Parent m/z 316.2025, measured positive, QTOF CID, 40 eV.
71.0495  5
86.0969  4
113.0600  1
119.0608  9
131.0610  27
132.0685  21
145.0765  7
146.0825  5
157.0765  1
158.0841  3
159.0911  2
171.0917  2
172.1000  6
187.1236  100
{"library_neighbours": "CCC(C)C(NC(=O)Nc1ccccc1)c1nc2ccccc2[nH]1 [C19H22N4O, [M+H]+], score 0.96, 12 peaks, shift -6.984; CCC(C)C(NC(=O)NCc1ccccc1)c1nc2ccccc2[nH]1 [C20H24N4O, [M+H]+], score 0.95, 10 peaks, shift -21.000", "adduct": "[M+H]+", "candidate_formulas": "C10H27ClFN7O (+0.8 ppm), C18H25N3O2 (+1.7 ppm), C12H27F2N3O4 (-5.5 ppm), C16H24F3N3 (+9.5 ppm); 18 CHNOPSFCl formulas within 10 ppm", "formula": "C18H25N3O2", "smiles": "C(C)C(C)C(NC(=O)CC1CCCO1)c1nc2ccccc2[nH]1"}
